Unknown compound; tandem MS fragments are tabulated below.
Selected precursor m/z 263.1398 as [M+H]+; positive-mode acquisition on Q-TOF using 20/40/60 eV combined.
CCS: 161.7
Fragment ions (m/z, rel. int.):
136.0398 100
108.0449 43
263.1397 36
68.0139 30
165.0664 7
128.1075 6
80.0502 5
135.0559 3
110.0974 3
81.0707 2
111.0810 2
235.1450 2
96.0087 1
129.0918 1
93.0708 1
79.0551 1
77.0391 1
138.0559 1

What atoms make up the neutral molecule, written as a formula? C14H18N2O3. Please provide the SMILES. O=C(c1conc1C1CC1)N1CC(C2CCOC2)C1.
